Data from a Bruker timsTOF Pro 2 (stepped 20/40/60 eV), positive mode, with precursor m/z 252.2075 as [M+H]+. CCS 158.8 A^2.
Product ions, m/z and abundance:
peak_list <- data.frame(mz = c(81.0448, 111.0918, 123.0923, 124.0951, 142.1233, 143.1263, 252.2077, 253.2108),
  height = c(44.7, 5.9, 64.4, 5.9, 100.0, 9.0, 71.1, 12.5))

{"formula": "C14H25N3O", "smiles": "CC(O)C1CCCN(Cc2nccn2C(C)C)C1"}
